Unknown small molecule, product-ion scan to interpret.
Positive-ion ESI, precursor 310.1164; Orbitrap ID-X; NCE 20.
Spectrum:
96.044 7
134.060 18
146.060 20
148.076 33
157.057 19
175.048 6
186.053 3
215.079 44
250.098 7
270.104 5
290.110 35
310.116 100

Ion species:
[M+H]+
Candidate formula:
C15H14F3N3O
Candidate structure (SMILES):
FC(F)(F)c1cccnc1N1CC(COc2cccnc2)C1
